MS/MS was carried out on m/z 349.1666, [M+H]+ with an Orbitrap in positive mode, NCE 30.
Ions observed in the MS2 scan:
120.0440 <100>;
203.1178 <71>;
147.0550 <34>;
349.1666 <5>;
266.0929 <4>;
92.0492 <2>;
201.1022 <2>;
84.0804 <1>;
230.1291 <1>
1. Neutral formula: C20H20N4O2
2. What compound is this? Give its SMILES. Cc1ccncc1C(=O)N1CCC(n2cnc3ccccc3c2=O)CC1
